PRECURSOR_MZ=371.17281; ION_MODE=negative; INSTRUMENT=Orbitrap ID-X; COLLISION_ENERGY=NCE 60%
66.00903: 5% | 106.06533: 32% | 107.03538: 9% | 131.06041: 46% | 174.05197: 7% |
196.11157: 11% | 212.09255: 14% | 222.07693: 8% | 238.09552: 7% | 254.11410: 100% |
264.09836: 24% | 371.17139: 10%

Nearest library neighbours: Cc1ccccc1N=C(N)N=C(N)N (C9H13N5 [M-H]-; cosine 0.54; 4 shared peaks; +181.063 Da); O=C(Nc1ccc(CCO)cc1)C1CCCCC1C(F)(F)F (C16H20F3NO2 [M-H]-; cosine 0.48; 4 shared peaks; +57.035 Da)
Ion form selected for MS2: [M-H]-
Which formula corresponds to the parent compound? C20H20N8
Calculated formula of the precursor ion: C20H19N8-
Annotate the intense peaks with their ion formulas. 264.09836 C13H10N7-, 254.11410 C12H12N7-, 174.05197 C6H4N7-, 106.06533 C7H8N-
Proposed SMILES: Cc1ccc(Nc2nc3c(N)nnc(N)c3nc2Nc2ccc(C)cc2)cc1
What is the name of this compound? GNF-Pf-285
